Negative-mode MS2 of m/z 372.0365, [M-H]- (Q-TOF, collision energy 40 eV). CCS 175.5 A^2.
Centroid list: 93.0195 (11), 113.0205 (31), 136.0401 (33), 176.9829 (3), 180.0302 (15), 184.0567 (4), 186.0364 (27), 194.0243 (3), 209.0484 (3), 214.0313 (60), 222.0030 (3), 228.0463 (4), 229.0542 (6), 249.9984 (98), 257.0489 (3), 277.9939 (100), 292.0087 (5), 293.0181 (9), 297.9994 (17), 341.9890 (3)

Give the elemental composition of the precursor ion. C15H12F2NO6S-. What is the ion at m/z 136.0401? C7H6NO2-. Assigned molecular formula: C15H13F2NO6S. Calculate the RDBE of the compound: 9. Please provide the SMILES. COc1cc(C(=O)O)cc(NS(=O)(=O)c2c(F)cccc2F)c1OC. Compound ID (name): 3-(2,6-difluorobenzenesulfonamido)-4,5-dimethoxybenzoic acid.
